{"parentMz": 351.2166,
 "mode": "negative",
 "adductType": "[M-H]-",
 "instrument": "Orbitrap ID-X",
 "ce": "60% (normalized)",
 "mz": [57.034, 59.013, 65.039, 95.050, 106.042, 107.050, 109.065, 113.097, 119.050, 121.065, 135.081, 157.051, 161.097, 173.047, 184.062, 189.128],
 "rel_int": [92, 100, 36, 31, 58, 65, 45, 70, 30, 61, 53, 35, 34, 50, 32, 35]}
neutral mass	352.2250
candidate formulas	C15H33ClN4O3 (-0.7 ppm), C18H34F2O2S (-2.5 ppm), C20H32O5 (-3.1 ppm), C16H28N6O3 (+4.5 ppm); 11 CHNOPSFCl formulas within 5 ppm
formula	C20H32O5
diagnostic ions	59.013 = acetate or sugar cross-ring ion
class	Lipids and lipid-like molecules > Fatty Acyls > Eicosanoids
smiles	CCCCCC(O)C=CC1C(O)CC(=O)C1CC=CCCCC(=O)O
name	Prostaglandin E2
reported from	Larix sibirica, Populus candicans, Populus balsamifera, among others
